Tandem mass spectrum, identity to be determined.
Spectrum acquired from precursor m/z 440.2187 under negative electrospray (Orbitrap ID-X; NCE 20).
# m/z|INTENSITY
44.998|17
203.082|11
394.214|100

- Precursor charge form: [M+HCOO]-
- Which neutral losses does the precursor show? CH2O2 (formic acid from the adduct) to 394.214
- Top-ranked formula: C23H29N3O3
- Candidate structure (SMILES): CC(NC(=O)C(c1ccccc1)N1CCC(O)CC1)C(=O)NCc1ccccc1
